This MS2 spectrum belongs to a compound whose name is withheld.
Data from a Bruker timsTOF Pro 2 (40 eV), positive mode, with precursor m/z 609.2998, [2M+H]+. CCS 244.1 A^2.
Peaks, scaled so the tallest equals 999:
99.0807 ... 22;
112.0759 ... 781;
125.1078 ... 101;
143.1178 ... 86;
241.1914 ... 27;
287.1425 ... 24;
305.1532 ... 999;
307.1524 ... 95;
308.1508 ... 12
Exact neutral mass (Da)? 304.1457
Write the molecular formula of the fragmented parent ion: C26H49N4O8S2+
Identify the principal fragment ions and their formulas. 305.1532 C13H25N2O4S+, 143.1178 C7H15N2O+, 125.1078 C7H13N2+, 112.0759 C6H10NO+
Formula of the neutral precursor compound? C13H24N2O4S
DBE: 3
Predicted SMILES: CC1CCC(CS(=O)(=O)N(C)CCN2CCCC2=O)O1
Compound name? N-methyl-1-(5-methyloxolan-2-yl)-N-[2-(2-oxopyrrolidin-1-yl)ethyl]methanesulfonamide
